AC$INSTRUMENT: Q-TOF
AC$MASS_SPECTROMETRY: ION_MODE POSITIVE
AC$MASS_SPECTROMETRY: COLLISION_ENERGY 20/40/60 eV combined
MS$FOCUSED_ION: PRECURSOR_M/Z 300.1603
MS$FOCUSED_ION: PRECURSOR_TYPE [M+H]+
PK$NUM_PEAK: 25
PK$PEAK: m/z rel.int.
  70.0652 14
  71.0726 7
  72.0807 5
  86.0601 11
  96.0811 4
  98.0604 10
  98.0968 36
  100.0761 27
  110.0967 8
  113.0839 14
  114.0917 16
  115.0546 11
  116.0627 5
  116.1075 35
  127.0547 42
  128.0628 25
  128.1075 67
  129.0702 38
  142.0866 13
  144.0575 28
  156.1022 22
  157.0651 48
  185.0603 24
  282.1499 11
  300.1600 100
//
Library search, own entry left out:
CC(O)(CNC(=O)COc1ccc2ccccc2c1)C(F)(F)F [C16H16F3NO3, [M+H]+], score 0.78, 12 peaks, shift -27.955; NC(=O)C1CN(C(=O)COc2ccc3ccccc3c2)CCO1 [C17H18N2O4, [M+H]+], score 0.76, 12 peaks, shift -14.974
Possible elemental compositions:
C12H27Cl2N3O (-0.3 ppm), C18H21NO3 (+2.9 ppm), C16H23F2NS (+3.7 ppm); 24 CHNOPSFCl formulas within 10 ppm
Formula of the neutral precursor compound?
C18H21NO3
Which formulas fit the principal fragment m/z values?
157.0651 C11H9O+, 129.0702 C10H9+, 128.1075 C7H14NO+, 127.0547 C10H7+, 98.0968 C6H12N+
Structure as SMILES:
CC1CN(C(=O)COc2ccc3ccccc3c2)CC(C)O1
